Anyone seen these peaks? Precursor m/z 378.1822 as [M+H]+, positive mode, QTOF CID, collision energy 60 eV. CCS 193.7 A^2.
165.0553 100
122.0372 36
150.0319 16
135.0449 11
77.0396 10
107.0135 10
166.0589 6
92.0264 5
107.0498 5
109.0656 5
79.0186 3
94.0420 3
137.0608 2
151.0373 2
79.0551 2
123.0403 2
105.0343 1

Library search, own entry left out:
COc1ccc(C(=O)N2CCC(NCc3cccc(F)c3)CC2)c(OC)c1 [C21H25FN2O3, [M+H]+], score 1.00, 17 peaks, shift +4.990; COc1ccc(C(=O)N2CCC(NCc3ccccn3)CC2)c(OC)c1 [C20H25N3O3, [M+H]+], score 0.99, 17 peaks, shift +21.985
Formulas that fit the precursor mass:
C19H30ClF2NS (-1.7 ppm), C22H23N3O3 (+2.6 ppm), C14H24F5N3O3 (+3.0 ppm); 70 CHNOPSFCl formulas within 10 ppm
Empirical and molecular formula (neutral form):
C22H23N3O3
Parent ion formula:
C22H24N3O3+
Fragment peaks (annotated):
165.0553 C9H9O3+; 150.0319 C11H4N+; 135.0449 C8H7O2+; 107.0498 C7H7O+; 77.0396 C6H5+
Any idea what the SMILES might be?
COc1ccc(C(=O)Nc2c(C)c(C3CC3)nn2-c2ccccc2)c(OC)c1
